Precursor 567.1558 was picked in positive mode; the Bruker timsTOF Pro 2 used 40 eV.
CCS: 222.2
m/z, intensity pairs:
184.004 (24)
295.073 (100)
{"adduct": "[2M+Na]+", "formula": "C11H16N2O4S", "precursor_ion": "C22H32N4NaO8S2+", "smiles": "C1(=O)CSCN1CC(=O)NC1(C(=O)O)CCCC1"}
